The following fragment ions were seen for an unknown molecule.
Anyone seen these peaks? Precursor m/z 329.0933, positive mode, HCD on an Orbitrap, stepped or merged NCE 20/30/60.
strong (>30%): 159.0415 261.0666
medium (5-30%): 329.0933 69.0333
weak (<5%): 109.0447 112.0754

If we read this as [M+H]+, the neutral should be 329.0933 - 1.0073 = 328.0860 Da.
Elemental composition C15H15F3N2OS (+0.9 ppm, RDBE 8), picked from 45 formulas within 5 ppm.
Taking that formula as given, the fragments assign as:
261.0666 C11H12F3N2S+, loss of C4H4O
159.0415 C8H6F3+, loss of C7H10N2OS
69.0333 C4H5O+, loss of C11H11F3N2S
Answer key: GNF-Pf-2365 (C15H15F3N2OS); SMILES O=C(C1CC1)N1CCN=C1SCc1ccc(C(F)(F)F)cc1
